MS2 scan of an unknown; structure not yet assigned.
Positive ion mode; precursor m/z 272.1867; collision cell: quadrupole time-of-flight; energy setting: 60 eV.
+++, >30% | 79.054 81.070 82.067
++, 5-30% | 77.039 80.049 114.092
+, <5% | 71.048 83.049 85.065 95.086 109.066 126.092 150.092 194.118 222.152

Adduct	[M+H]+
Formula	C14H25NO4
Smiles	C1(O)CCC(C(=O)N2CC(OC)CC2COC)CC1
